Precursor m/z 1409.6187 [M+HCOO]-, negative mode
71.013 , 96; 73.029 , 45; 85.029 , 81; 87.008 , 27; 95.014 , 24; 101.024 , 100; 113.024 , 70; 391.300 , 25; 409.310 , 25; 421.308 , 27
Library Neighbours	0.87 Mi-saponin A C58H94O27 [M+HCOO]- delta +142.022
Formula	C64H100O31
Precursor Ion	C65H101O33-
Class	Lipids and lipid-like molecules / Prenol lipids
Np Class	Terpenoids; Triterpenoids; Oleanane triterpenoids
Groups	lactone, alcohol, glycoside
Smiles	CC1OC2OC3C(OCC(O)C3O)OC(=O)C34CCC(C)(C)CC3C3=CCC5C6(C)CC(O)C(OC7OC(CO)C(O)C(O)C7OC7OC(COC(=O)CC(C)(O)CC(=O)OC1C(OC1OCC(O)C(O)C1O)C2O)C(O)C(O)C7O)C(C)(CO)C6CCC5(C)C3(C)CC4O
Name	Tubeimoside III
Instrument	Orbitrap ID-X
Collision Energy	NCE 15/20/60 merged
